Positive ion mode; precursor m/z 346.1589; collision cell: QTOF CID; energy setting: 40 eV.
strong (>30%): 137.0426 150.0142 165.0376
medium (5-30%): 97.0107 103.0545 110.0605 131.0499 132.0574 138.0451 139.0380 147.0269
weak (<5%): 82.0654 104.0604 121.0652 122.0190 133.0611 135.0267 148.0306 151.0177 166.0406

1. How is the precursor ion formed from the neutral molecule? [M+H]+
2. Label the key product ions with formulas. 165.0376 C9H9OS+; 147.0269 C9H7S+; 137.0426 C8H9S+
3. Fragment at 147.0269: C9H7S+
4. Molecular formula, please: C18H23N3O2S
5. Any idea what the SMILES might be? Cc1ccc(C2CC2C(=O)NC(C)c2nc(C3CCCC3)no2)s1
